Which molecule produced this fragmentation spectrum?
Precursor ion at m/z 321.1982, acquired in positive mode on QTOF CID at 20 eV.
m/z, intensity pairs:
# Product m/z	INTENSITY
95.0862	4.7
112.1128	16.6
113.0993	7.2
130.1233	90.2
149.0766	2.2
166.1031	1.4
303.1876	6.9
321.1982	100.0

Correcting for [M+H]+, the parent compound comes out at 321.1982 - 1.0073 = 320.1909 Da.
Within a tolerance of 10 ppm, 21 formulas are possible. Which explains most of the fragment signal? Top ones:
C18H25FN2O2 +2.9 ppm, 94%
C10H24N8O4 -3.5 ppm, 86%
C21H24N2O +6.4 ppm, 86%
C11H22F2N8O +7.7 ppm, 87%
C13H28N4O3S +8.5 ppm, 87%
Formula C18H25FN2O2 matches the most product ion signal (+2.9 ppm, 7 rings plus double bonds).
Diagnostic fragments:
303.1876 C18H24FN2O+, loss of water (H2O)
130.1233 C7H16NO+, loss of C11H10FNO
112.1128 C7H14N+, loss of C11H12FNO2
95.0862 C7H11+, loss of C11H15FN2O2
Pieces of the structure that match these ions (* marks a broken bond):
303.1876 *CC1(CC)CCCN1C(=O)NC1CC(c2ccccc2F)C1
130.1233 *N1CCCC1(CC)CO
112.1128 *CC1(CC)CCCN1*
Identified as CCC1(CO)CCCN1C(=O)NC1CC(c2ccccc2F)C1 (molecular formula C18H25FN2O2).
